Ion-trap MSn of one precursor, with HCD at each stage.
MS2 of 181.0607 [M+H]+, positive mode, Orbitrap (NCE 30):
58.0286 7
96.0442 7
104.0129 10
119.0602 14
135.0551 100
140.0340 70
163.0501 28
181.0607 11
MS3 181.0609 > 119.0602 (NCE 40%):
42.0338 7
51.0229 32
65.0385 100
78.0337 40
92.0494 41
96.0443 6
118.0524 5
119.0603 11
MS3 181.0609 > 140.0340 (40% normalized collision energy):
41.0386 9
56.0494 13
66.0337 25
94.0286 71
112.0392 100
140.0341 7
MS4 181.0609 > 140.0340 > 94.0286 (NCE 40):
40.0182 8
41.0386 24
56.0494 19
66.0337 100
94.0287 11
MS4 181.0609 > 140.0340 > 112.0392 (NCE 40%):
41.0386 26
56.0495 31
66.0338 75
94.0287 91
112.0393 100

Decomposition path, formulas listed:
C8H9N2O3+ -(CH2O3)-> C7H7N2+
C8H9N2O3+ -(C2H3N)-> C6H6NO3+ -(CH2O2)-> C5H4NO+
C8H9N2O3+ -(C2H3N)-> C6H6NO3+ -(CO)-> C5H6NO2+
Which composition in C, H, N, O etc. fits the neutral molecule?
C8H8N2O3
Which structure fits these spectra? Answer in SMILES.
CNC(=O)c1cccc(C(=O)O)n1
